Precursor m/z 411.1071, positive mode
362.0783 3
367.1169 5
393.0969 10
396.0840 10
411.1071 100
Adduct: [M+H]+
Determine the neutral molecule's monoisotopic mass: 410.1002
Suggest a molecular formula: C22H18O8
Which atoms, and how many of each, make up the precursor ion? C22H19O8+
Major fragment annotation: 396.0840 C21H16O8+, 393.0969 C22H17O7+, 367.1169 C21H19O6+
State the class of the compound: Arylnaphthalene lignans
Best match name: Dehydropodophyllotoxin
What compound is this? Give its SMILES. COc1cc(-c2c3c(c(O)c4cc5c(cc24)OCO5)COC3=O)cc(OC)c1OC
Known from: Hernandia ovigera, Hernandia guianensis and others
Which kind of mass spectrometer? Orbitrap ID-X
Collision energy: NCE 20%
